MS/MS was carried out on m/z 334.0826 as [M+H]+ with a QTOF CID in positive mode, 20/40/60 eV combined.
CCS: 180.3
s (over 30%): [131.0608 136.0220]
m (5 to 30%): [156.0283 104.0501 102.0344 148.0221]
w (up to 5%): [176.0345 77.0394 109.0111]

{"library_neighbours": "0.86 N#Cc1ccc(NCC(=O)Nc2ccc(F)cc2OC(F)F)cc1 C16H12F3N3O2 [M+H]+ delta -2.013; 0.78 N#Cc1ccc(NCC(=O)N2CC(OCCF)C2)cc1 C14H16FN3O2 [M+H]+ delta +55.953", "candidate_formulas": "C16H13F2N3OS (+1.8 ppm), C16H16FN3S2 (-4.9 ppm), C11H13F6N3S (+5.7 ppm); 80 CHNOPSFCl formulas within 10 ppm", "formula": "C16H13F2N3OS", "fragments": "156.0283 C7H7FNS+, 136.0220 C7H6NS+, 131.0608 C8H7N2+", "smiles": "N#Cc1cccc(NCC(=O)Nc2ccccc2SC(F)F)c1"}
